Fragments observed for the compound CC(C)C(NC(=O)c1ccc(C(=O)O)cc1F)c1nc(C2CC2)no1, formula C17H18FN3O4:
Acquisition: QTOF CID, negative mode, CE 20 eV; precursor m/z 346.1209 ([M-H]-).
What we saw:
- 346.1223 / 850 = C17H17FN3O4-
- 302.1321 / 846 = C16H17FN3O2-
- 282.1255 / 999
- 254.1309 / 135
- 242.0933 / 49 = C13H12N3O2-
- 239.0717 / 98
- 215.0827 / 219
- 187.0877 / 33
- 178.0986 / 89 = C9H12N3O-
- 172.0289 / 31
- 117.0225 / 143 = C7H3NO-
CCS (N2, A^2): 194.9
